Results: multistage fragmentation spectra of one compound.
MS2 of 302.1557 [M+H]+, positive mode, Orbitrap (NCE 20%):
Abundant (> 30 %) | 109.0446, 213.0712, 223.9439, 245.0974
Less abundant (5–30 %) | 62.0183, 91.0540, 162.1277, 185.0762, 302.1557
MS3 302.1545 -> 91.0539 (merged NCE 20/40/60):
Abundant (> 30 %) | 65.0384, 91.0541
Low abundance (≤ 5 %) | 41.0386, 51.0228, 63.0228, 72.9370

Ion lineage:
C18H21FNO2+ -(C11H14FNO2)-> C7H7+
formula	C18H20FNO2
smiles	C1CC1NCc1cccc(OC)c1OCc1ccccc1F
name	N-{2-[(2-fluorobenzyl)oxy]-3-methoxybenzyl}cyclopropanamine
